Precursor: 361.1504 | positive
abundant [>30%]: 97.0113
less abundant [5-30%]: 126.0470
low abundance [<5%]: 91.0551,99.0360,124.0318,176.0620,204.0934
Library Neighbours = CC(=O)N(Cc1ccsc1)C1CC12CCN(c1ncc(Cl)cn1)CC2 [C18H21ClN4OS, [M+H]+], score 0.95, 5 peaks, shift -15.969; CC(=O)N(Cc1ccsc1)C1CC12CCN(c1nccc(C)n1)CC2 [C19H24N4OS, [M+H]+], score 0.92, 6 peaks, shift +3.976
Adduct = [M+H]+
Formula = C18H21FN4OS
Fragments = 126.0470 C5H5FN3+, 99.0360 C4H4FN2+
Groups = amide, piperidine, thiophene, pyrimidine, aryl fluoride
Smiles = n1cc(F)cnc1N1CCC2(CC1)CC2N(Cc1ccsc1)C(C)=O
Instrument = Bruker timsTOF Pro 2
Collision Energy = 60 eV
